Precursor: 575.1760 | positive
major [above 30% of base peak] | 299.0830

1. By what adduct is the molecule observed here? [2M+Na]+
2. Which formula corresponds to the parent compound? C14H16N2O2S
3. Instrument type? Bruker timsTOF Pro 2
4. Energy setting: 20/40/60 eV combined
5. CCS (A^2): 247.2
